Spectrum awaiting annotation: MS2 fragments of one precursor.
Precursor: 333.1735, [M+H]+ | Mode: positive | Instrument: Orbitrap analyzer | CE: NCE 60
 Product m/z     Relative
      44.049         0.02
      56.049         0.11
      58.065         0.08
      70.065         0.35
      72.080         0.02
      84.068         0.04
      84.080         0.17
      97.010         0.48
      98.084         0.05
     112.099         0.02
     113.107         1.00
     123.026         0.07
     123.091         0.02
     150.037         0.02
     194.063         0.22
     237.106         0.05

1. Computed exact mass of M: 332.1671
2. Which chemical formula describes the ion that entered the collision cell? C17H25N4OS+
3. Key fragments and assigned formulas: 113.107 C6H13N2+; 97.010 C5H5S+; 70.065 C4H8N+
4. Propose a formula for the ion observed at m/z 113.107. C6H13N2+
5. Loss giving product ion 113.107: C11H12N2OS
6. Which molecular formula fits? C17H24N4OS
7. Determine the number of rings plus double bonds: 8
8. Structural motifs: amide; tertiary amine; piperazine; thiophene; pyrazole
9. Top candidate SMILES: Cc1cc(C)n(CCN2CCN(C(=O)Cc3cccs3)CC2)n1
